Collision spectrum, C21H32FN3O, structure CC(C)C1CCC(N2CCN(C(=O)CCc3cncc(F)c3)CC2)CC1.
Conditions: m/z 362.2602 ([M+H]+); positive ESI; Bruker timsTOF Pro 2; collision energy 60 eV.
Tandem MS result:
Mass                  Relative intensity
-------------------------------------------
221.1081              0.04
152.0511              0.09
124.0559              0.76
110.0405              0.04
98.0398               0.03
97.0445               0.04
96.0248               0.05
87.0918               1.00
85.0760               0.05
83.0852               0.10
70.0648               0.04
69.0699               0.13
CCS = 187.0
